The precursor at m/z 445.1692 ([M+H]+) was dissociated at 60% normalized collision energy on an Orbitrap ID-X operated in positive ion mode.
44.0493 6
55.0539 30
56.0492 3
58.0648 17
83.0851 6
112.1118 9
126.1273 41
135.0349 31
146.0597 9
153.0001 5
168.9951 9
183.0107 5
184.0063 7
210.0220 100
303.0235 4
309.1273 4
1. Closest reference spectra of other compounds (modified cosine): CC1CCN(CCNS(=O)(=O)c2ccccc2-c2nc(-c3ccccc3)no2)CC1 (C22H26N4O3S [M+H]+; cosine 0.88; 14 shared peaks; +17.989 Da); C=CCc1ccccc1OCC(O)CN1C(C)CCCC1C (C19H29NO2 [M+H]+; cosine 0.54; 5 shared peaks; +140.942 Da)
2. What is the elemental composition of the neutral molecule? C22H25FN4O3S
3. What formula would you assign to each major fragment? 135.0349 C7H4FN2+; 126.1273 C8H16N+; 55.0539 C4H7+
4. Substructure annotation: tertiary amine, sulfonamide, benzene ring, piperidine, aryl fluoride
5. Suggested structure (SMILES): CC1CCCCN1CCNS(=O)(=O)c1ccccc1-c1nc(-c2ccc(F)cc2)no1
6. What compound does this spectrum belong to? 2-[3-(4-FLUOROPHENYL)-1,2,4-OXADIAZOL-5-YL]-N-[2-(2-METHYLPIPERIDIN-1-YL)ETHYL]BENZENE-1-SULFONAMIDE
